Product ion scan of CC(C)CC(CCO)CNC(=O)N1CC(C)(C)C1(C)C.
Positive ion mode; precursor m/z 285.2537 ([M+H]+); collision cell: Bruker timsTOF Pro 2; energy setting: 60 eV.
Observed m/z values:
83.050 / 100
84.045 / 35
83.086 / 12
95.086 / 7
98.061 / 6
112.112 / 5
98.097 / 5
93.071 / 4
128.144 / 4
84.082 / 3
69.071 / 3
81.072 / 3
112.076 / 2
77.039 / 2
111.081 / 2
124.078 / 2
68.052 / 2
Collision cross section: 175.7
